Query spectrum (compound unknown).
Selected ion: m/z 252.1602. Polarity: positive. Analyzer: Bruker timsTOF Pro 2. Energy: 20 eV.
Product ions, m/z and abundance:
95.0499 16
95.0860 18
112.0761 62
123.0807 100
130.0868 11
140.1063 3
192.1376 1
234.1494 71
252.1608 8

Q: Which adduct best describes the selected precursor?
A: [M+H]+
Q: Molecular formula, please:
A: C14H21NO3
Q: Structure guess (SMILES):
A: O=C(CC1=CCCCC1)NC1CCCC1C(=O)O
Q: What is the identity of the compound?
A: rac-(1R,2S)-2-[2-(cyclohex-1-en-1-yl)acetamido]cyclopentane-1-carboxylic acid
